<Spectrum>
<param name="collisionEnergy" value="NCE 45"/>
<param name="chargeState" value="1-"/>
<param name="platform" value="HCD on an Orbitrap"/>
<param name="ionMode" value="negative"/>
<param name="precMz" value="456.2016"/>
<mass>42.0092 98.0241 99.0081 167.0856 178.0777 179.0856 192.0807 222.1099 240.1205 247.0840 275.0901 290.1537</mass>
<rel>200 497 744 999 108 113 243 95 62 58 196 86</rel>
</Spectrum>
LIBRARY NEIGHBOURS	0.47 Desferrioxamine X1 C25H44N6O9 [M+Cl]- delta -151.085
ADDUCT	[M+HCOO]-
FORMULA	C24H29NO5
FRAGMENTS	290.1537 C20H20NO-; 192.0807 C14H10N-; 179.0856 C14H11-; 178.0777 C14H10-; 167.0856 C13H11-; 99.0081 C4H3O3-; 98.0241 C4H4NO2-
RDBE	11
CLASS	Biphenyls and derivatives
GROUPS	carboxylic acid, ester, amide, benzene ring
SMILES	CCOC(=O)C(C)CC(Cc1ccc(-c2ccccc2)cc1)NC(=O)CCC(=O)O
NAME	Sacubitril
